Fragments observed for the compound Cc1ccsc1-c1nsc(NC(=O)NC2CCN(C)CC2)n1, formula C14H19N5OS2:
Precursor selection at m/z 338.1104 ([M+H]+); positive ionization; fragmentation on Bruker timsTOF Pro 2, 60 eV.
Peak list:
69.0087 13
70.0656 34
75.0014 7
80.0498 4
96.0810 11
98.0972 100
122.0068 13
123.0142 17
124.0222 44
128.9837 5
141.1033 38
155.9945 5
